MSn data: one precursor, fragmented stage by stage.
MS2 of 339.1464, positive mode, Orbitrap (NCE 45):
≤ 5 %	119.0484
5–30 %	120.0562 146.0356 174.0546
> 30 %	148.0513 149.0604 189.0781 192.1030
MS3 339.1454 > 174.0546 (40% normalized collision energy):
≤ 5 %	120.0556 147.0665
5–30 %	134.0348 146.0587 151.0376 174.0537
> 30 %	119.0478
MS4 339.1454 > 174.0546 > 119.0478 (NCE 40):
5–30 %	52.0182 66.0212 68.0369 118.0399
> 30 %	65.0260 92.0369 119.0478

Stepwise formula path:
C18H19N4O3+ -(C8H11N3O)-> C10H8NO2+
{"adduct": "[M+H]+", "formula": "C18H18N4O3", "smiles": "CCN(Cc1ccc2c(c1)OCCO2)C(=O)c1cnc2nc[nH]c2c1"}
